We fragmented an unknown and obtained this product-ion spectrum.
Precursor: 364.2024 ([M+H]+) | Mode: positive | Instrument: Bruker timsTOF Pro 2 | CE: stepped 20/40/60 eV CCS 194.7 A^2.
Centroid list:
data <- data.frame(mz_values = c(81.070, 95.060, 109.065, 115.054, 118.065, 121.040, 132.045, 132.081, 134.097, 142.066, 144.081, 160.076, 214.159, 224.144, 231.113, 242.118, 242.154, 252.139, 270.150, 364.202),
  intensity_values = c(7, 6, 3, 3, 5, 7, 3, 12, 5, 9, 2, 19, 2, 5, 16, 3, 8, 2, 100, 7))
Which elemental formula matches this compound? C22H25N3O2
In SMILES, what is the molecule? CC1Cc2ccccc2N1C(=O)C1CCCCC1C(=O)Nc1ccncc1
